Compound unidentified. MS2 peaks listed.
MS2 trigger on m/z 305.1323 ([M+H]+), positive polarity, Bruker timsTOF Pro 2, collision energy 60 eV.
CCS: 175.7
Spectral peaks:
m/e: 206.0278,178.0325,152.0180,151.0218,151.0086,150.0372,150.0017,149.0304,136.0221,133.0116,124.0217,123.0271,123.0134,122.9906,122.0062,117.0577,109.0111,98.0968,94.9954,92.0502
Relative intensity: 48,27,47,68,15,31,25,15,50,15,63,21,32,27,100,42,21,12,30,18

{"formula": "C16H20N2O2S", "smiles": "O=C1CCSc2ccc(C(=O)N3CCCCCC3)cc2N1"}
